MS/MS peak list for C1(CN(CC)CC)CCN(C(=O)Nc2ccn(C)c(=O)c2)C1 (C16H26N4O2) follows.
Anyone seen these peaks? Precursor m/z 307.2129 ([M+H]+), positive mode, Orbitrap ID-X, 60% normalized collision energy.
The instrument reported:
HIGH [> 30 %] | 151.0501
MID [5–30 %] | 86.0961,84.0805,56.0492
LOW [≤ 5 %] | 55.0540,80.0492,42.0337
